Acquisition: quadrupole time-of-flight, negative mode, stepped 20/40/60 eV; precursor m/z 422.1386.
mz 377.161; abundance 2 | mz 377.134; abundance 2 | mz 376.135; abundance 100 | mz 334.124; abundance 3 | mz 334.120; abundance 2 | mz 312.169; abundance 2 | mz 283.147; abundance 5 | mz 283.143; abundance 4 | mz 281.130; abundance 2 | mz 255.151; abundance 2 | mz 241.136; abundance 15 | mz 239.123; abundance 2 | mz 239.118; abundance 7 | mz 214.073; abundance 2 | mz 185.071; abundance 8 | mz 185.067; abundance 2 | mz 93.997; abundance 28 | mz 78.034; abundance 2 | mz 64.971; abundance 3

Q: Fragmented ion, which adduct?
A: [M+HCOO]-
Q: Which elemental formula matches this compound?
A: C18H23N3O4S
Q: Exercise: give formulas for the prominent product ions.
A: 376.135 C18H22N3O4S-; 241.136 C15H17N2O-; 93.997 CH4NO2S-
Q: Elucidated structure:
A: N(C)S(=O)(=O)c1cc(C(=O)N2CCCCCC2c2ccncc2)c(C)o1
Q: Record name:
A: N,5-dimethyl-4-[2-(pyridin-4-yl)azepane-1-carbonyl]furan-2-sulfonamide
